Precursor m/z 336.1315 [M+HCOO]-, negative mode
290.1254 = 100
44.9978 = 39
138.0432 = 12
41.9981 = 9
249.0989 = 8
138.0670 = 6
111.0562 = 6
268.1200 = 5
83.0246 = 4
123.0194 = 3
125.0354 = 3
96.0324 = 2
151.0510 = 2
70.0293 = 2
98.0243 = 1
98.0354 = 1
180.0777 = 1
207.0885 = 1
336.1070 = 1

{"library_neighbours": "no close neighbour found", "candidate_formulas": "C13H17N5O3 (+0.5 ppm), C13H25NO2S2 (+2.2 ppm), C8H20F3N5OS (-2.6 ppm); 8 CHNOPSFCl formulas within 5 ppm", "formula": "C13H17N5O3", "precursor_ion": "C14H18N5O5-", "diagnostic_ions": "41.9981 = cyanate", "smiles": "n1(CC(=O)Nc2c(C)noc2C)nc2n(c1=O)CCCC2", "instrument": "Orbitrap ID-X", "collision_energy": "stepped or merged NCE 15/20/60"}
